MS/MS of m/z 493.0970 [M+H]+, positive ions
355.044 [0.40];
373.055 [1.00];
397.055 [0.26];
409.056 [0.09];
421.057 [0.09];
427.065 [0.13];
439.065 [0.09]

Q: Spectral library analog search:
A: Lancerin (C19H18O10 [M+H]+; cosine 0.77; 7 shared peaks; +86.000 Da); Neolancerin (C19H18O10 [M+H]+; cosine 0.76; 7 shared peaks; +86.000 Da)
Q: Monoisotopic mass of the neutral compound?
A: 492.0904
Q: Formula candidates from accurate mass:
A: C18H24F4O7S2 (-0.5 ppm), C22H20O13 (-1.4 ppm), C12H21ClF4N4O10 (+3.0 ppm), C22H16F4N4O3S (+3.7 ppm), C15H17F5N4O9 (-3.8 ppm); 271 CHNOPSFCl formulas within 5 ppm
Q: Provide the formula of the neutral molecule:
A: C22H20O13
Q: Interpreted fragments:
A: 439.065 C22H15O10+, 427.065 C21H15O10+, 397.055 C20H13O9+, 373.055 C18H13O9+, 355.044 C18H11O8+
Q: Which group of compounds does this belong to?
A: Anthracenes
Q: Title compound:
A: Carminic acid
Q: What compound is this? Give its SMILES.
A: c1(O)c2c(c(O)c(O)c1C1OC(CO)C(O)C(O)C1O)C(=O)c1cc(O)c(C(=O)O)c(C)c1C2=O
Q: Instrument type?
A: Orbitrap ID-X
Q: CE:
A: 20% (normalized)
